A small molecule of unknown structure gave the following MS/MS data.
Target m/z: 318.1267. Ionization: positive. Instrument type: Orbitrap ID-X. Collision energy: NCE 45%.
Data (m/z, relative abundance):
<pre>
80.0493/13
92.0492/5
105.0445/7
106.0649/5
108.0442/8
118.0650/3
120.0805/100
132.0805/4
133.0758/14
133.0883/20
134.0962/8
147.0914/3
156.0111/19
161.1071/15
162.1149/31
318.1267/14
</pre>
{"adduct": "[M+H]+", "fragments": "162.1149 C10H14N2+; 133.0883 C9H11N+; 120.0805 C8H10N+", "formula": "C16H19N3O2S", "smiles": "Nc1ccc(S(=O)(=O)N2CCCCC2c2cccnc2)cc1"}
